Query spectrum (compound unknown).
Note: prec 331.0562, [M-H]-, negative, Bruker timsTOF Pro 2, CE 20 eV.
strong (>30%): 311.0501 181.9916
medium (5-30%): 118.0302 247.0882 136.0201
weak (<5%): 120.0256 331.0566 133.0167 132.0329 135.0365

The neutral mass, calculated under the [M-H]- assumption, is 331.0562 + 1.0073 = 332.0635 Da.
A 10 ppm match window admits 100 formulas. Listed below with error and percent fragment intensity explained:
C9H13FN8OS2 -0.9 ppm, 100%
C16H13FN2O3S +1.2 ppm, 100%
C13H14F2N2O4S -2.3 ppm, 100%
C11H14ClFN6OS +3.7 ppm, 100%
Fragment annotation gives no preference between C16H13FN2O3S and C9H13FN8OS2; C16H13FN2O3S is the formula (+1.2 ppm, RDBE 11).
Can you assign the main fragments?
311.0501 C16H11N2O3S-, loss of hydrogen fluoride (FH)
120.0256 C7H3FN-, loss of C9H9NO3S
Likely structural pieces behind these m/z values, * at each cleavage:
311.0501 *c1cc(C#N)ccc1S(=O)(=O)NC1c2ccccc2CC1O
120.0256 *c1ccc(C#N)cc1F
Formula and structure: C16H13FN2O3S; N#Cc1ccc(S(=O)(=O)NC2c3ccccc3CC2O)c(F)c1
